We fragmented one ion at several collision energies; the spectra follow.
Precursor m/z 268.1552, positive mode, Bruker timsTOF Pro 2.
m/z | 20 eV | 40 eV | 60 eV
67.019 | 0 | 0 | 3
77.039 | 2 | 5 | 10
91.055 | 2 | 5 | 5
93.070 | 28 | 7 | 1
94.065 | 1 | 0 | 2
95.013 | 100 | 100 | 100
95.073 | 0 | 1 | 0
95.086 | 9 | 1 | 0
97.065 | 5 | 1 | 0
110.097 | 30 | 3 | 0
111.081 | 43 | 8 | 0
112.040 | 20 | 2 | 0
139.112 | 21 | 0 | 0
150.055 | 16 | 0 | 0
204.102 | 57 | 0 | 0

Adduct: [M+H]+
Formula: C14H21NO4
Smiles: CCOC1CC(O)(CNC(=O)c2ccoc2)C1(C)C
